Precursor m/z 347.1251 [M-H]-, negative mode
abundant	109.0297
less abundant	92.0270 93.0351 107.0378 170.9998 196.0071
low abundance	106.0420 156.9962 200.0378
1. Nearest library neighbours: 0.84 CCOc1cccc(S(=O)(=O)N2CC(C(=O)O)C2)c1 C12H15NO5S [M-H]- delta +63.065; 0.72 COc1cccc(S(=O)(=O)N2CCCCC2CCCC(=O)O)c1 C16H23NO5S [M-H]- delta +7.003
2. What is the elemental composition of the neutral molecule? C15H22F2N2O3S
3. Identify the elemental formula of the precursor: C15H21F2N2O3S-
4. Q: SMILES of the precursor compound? CCOc1cccc(S(=O)(=O)NC2CCN(CC(F)F)CC2)c1
5. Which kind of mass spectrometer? Bruker timsTOF Pro 2
6. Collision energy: 60 eV
7. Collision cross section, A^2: 184.3
